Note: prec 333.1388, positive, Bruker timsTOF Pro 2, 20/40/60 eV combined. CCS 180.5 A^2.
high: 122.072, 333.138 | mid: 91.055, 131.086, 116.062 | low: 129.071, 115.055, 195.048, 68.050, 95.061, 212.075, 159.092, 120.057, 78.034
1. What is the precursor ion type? [M+H]+
2. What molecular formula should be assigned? C16H20N4O2S
3. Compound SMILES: O=S(=O)(NC1CCCn2ncnc21)c1ccc2c(c1)CCCC2
4. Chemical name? N-{5H,6H,7H,8H-[1,2,4]triazolo[1,5-a]pyridin-8-yl}-5,6,7,8-tetrahydronaphthalene-2-sulfonamide
